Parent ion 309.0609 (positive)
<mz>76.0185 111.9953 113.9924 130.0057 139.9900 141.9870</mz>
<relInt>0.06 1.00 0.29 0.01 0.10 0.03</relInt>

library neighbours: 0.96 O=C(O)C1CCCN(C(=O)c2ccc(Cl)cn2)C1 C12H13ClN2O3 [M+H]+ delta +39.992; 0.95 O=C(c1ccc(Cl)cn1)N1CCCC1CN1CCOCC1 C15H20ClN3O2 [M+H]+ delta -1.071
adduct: [M+H]+
formula: C15H11ClF2N2O
smiles: c12c(F)cc(F)cc1N(C(=O)c1ccc(Cl)cn1)CCC2
instrument: Bruker timsTOF Pro 2
collision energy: 40 eV
ccs: 165.0
